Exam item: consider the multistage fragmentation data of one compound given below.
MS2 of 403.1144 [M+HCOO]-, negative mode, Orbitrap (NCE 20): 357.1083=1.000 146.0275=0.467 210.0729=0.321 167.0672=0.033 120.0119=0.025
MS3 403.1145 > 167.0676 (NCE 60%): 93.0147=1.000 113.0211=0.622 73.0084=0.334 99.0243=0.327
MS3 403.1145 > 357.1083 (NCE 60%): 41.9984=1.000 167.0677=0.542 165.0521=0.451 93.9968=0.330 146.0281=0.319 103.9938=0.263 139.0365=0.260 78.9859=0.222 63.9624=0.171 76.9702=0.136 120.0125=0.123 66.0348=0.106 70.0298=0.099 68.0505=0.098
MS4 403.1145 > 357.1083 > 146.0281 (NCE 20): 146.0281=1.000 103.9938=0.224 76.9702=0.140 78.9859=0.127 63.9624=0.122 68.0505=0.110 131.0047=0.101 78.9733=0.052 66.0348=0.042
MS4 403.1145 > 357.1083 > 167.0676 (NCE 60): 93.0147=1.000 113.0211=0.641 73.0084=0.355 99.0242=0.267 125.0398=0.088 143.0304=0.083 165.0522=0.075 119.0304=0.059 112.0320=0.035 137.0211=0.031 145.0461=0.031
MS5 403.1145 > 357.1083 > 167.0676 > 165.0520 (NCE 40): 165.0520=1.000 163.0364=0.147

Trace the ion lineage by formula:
C17H21F2N2O5S- -(C7H12N2O5S)-> C10H9F2-
C17H21F2N2O5S- -(CH2O2)-> C16H19F2N2O3S- -(C11H11F2NO)-> C5H8NO2S-
C17H21F2N2O5S- -(CH2O2)-> C16H19F2N2O3S- -(C6H10N2O3S)-> C10H9F2- -(H2)-> C10H7F2-
formula: C16H20F2N2O3S
smiles: CC1(c2ccc(F)c(F)c2)CC1C(=O)NC1CC(NS(C)(=O)=O)C1
